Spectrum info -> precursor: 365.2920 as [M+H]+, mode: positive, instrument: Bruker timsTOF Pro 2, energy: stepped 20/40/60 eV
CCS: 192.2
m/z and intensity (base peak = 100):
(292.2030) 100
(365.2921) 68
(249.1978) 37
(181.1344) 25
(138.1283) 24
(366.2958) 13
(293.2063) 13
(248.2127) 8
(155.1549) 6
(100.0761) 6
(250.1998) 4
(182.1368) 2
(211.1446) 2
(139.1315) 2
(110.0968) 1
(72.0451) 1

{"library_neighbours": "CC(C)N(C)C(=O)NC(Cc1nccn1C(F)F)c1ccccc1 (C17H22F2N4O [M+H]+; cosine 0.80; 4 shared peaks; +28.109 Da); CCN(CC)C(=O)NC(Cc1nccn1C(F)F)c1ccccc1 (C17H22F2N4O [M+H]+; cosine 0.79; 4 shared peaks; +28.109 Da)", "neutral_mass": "364.2838", "formula": "C20H36N4O2", "precursor_ion": "C20H37N4O2+", "neutral_losses": "C4H11N (diethylamine) to 292.2030", "groups": "amide; secondary amine; urea; piperidine", "smiles": "CCN(CC)C(=O)N1CCC(C(=O)N2CCC3(CCNCC3)CC2)CC1"}
